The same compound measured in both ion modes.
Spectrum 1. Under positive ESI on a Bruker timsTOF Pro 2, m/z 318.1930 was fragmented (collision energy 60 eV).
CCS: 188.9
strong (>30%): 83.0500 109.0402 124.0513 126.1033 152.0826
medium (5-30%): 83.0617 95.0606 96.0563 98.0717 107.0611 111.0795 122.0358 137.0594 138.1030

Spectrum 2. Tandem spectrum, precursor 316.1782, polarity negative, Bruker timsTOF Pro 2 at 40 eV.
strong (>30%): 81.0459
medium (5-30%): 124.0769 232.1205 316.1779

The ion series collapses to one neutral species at 317.1857 from 318.1930 as [M+H]+, 317.1855 from 316.1782 as [M-H]-.
Question: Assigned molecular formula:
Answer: C16H23N5O2
Question: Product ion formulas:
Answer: from the [M+H]+ precursor, 152.0826 C7H10N3O+; 126.1033 C6H12N3+; 124.0513 C5H6N3O+; 109.0402 C5H5N2O+; 83.0500 C5H7O+
Question: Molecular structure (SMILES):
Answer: CCc1cc(NC(=O)c2cc(C)nn2C2CCOCC2)n(C)n1
